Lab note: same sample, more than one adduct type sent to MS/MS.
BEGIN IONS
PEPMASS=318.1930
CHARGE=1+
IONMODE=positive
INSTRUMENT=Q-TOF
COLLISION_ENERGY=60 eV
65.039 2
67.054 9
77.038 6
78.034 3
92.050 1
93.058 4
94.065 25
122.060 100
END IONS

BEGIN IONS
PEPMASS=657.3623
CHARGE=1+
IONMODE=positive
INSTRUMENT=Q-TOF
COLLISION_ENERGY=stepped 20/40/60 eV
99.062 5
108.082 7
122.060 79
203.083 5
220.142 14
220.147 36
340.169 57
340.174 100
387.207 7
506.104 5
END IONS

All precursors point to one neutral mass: 317.1857 from 318.1930 as [M+H]+, 317.1865 from 657.3623 as [2M+Na]+.
{"formula": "C16H23N5O2", "fragments": "from the [2M+Na]+ precursor, 340.174 C16H23N5NaO2+, 220.147 C12H18N3O+, 122.060 C7H8NO+", "smiles": "CCc1nc(CN2CCN(C(=O)c3ccc(C)n3C)CC2)no1"}
